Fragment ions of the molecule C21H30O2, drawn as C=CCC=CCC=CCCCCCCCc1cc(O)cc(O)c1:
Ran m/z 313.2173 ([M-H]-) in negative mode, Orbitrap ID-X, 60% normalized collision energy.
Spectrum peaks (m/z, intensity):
	41.0029[88]
	81.0346[30] <C5H5O->
	122.0372[55] <C7H6O2->
	135.0449[100] <C8H7O2->
	149.0603[36] <C9H9O2->
